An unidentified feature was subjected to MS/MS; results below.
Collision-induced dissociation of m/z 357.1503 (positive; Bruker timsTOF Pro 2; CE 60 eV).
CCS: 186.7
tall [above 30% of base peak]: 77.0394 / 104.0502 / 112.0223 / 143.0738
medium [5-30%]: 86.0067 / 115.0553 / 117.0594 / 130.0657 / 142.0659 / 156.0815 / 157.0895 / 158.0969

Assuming [M+H]+, subtracting the adduct gives 357.1503 - 1.0073 = 356.1430 Da for the neutral.
Neutral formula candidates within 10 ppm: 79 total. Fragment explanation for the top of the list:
C14H21FN6O2S -0.1 ppm, 100%
C15H25N4O2PS -1.6 ppm, 100%
C16H25ClN4OS -2.1 ppm, 100%
C17H20N6OS +3.1 ppm, 100%
Product-ion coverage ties C17H20N6OS with C14H21FN6O2S; formula assigned as C17H20N6OS (+3.1 ppm, RDBE 11).
Fragments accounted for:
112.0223 C5H6NS+, loss of C12H15N5O
86.0067 C3H4NS+, loss of C14H17N5O
77.0394 C6H5+, loss of C11H16N6OS; phenyl
Our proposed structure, CC(NC(=O)NC(C)(C)c1cn(-c2ccccc2)nn1)c1nccs1, matches the formula C17H20N6OS.
